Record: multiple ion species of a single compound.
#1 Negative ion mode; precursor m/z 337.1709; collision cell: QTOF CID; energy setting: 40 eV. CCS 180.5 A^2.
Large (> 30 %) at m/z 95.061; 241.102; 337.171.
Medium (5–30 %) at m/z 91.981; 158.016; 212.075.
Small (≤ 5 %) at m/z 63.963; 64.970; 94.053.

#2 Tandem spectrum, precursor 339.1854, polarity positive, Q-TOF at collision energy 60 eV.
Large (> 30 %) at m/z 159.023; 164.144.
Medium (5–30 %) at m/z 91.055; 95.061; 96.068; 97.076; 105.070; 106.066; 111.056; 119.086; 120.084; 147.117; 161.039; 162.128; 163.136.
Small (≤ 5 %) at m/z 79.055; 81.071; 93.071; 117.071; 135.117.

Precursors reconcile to 338.1782 from 337.1709 as [M-H]-, 338.1781 from 339.1854 as [M+H]+.
So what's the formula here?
C16H26N4O2S
For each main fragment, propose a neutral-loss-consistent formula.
from the [M+H]+ precursor, 164.144 C11H18N+; 163.136 C11H17N+; 147.117 C11H15+; 119.086 C9H11+; 105.070 C8H9+
Identity:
N-[(2-aminoadamantan-2-yl)methyl]-3,5-dimethyl-1H-pyrazole-4-sulfonamide
Tentative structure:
Cc1n[nH]c(C)c1S(=O)(=O)NCC1(N)C2CC3CC(C2)CC1C3
